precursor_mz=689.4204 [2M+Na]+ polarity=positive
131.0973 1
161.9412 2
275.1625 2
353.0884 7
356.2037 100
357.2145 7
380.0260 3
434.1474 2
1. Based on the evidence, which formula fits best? C17H27N5O2
2. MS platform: Bruker timsTOF Pro 2
3. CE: 20 eV
4. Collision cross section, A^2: 257.7
